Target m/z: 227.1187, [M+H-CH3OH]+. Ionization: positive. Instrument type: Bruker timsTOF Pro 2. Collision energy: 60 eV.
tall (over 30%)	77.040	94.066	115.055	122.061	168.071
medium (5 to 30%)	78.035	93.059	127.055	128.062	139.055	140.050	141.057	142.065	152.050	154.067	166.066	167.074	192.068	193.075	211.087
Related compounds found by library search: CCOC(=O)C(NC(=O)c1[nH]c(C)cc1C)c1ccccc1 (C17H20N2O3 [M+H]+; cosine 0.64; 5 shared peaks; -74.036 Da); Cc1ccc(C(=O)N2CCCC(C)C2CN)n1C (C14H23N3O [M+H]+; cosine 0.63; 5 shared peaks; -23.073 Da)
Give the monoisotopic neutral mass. 258.1368
What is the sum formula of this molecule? C15H18N2O2
Deduce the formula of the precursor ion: C14H15N2O+
Diagnostic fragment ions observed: 77.040 = phenyl
Can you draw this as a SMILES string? COCc1cccc(NC(=O)c2ccc(C)n2C)c1
